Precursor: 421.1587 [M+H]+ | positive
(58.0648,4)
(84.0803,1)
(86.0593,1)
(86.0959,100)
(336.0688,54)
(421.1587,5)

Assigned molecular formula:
C24H24N2O3S
Which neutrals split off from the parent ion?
C5H11N (piperidine) to 336.0688
Class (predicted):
Organoheterocyclic compounds > Benzopyrans > 1-benzopyrans
Structure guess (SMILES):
CCc1cc2c(=O)c(-c3nc4ccccc4s3)coc2c(CN2CCCCC2)c1O
Name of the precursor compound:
SZL P1-41
MS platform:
Orbitrap ID-X
Energy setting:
NCE 30
